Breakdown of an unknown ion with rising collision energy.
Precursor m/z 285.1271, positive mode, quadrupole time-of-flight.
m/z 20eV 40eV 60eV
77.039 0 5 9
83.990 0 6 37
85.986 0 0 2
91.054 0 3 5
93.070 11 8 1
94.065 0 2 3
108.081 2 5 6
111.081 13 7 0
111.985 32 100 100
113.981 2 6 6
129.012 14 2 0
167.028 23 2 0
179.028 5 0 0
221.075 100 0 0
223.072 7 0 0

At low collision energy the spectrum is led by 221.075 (C11H13N2OS+); at high energy, 111.985 (C4H2NOS+) takes over.
1. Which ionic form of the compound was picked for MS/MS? [M+H]+
2. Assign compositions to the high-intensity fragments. 221.075 C11H13N2OS+; 167.028 C7H7N2OS+; 129.012 C4H5N2OS+; 111.985 C4H2NOS+; 111.081 C7H11O+; 93.070 C7H9+; 83.990 C3H2NS+
3. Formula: C13H20N2O3S
4. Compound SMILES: CCOC1CC(O)(CNC(=O)c2cscn2)C1(C)C
5. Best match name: N-[(3-ethoxy-1-hydroxy-2,2-dimethylcyclobutyl)methyl]-1,3-thiazole-4-carboxamide
